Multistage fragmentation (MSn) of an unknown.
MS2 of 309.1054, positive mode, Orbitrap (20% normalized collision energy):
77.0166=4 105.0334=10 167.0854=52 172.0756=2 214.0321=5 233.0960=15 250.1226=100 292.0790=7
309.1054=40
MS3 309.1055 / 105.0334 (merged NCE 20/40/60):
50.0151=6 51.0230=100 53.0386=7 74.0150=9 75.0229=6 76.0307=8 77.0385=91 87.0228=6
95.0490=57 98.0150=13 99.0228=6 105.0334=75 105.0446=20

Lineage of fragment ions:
C18H17N2OS+, minus C11H12N2S gives C7H5O+
- Which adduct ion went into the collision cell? [M+H]+
- Deduce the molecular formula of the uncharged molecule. C18H16N2OS
- Any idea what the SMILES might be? CC1=C(C(=O)c2ccccc2)C(c2ccccc2)NC(=S)N1
